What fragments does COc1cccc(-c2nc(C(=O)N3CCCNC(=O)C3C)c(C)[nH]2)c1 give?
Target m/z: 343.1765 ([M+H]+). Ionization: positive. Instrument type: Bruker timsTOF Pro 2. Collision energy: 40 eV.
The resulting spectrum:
short [<5%]: [130.087]
medium [5-30%]: [84.081 160.077 214.099 216.091 233.093 272.140]
tall [>30%]: [215.082]
CCS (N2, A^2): 183.3
